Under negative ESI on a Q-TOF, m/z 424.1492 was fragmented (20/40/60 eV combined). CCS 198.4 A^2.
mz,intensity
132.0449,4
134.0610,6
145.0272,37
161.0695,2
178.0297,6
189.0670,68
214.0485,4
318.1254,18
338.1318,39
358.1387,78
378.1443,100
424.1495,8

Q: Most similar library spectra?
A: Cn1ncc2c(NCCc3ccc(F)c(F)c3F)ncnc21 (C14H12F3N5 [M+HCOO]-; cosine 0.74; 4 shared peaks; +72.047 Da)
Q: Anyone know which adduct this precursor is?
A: [M+HCOO]-
Q: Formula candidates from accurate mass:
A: C19H20F3N3O2 (+0.6 ppm), C12H20F3N9S (-1.2 ppm), C15H29Cl2F2NO3 (+4.6 ppm), C11H19F2N9O4 (-4.8 ppm), C21H21N3O4 (-5.8 ppm); 91 CHNOPSFCl formulas within 10 ppm
Q: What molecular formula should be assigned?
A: C19H20F3N3O2
Q: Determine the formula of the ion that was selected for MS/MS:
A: C20H21F3N3O4-
Q: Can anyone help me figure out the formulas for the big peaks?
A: 378.1443 C19H19F3N3O2-, 189.0670 C10H9N2O2-, 145.0272 C7H4F3-
Q: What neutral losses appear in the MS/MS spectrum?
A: CH2O2 (formic acid from the adduct) to 378.1443
Q: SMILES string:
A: CNC(=O)c1ccc(CNC(=O)NC(C)c2ccc(C(F)(F)F)cc2)cc1
